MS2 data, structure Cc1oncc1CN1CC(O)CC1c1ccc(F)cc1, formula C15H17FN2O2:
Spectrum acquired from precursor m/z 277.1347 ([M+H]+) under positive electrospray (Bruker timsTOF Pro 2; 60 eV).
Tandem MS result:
++ (5–30 %)	77.0393, 83.0294, 109.0451 [C7H6F+], 115.0545 [C9H7+], 135.0601 [C9H8F+], 145.0456 [C10H6F+]
+++ (> 30 %)	127.0543 [C10H7+], 146.0532 [C10H7F+]
CCS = 161.8
